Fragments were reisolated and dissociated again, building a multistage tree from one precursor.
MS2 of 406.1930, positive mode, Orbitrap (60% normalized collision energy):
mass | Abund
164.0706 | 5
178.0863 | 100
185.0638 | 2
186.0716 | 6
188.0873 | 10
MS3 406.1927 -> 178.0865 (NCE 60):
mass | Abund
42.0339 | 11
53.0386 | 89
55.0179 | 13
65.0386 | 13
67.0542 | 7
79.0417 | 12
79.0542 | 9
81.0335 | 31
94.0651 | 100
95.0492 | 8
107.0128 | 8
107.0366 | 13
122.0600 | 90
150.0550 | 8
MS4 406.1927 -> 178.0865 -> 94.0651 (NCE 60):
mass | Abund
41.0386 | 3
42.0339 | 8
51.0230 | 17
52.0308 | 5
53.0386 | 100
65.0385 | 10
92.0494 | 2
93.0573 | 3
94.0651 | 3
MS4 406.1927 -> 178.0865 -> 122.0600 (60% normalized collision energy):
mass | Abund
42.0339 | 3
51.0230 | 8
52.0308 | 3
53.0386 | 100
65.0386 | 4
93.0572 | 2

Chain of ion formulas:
C24H25FN3O2+ -(C14H13FN2)-> C10H12NO2+ -(C4H4O2)-> C6H8N+
C24H25FN3O2+ -(C14H13FN2)-> C10H12NO2+ -(C3H4O)-> C7H8NO+
What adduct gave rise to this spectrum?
[M+H]+
Which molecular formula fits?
C24H24FN3O2
What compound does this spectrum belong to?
Adoprazine
Translate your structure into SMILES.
Fc1ccc(-c2cncc(CN3CCN(c4cccc5c4OCCO5)CC3)c2)cc1
